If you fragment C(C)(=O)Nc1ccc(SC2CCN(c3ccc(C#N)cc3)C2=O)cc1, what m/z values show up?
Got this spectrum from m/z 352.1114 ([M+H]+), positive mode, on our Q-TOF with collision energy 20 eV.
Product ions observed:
<mass>125.0300 131.0610 152.0539 167.0409 168.0484 185.0719 186.0794 192.0481 194.0642 310.1013 334.1016 352.1114</mass>
<h>3 8 5 3 5 10 13 16 23 89 31 100</h>
CCS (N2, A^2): 192.0
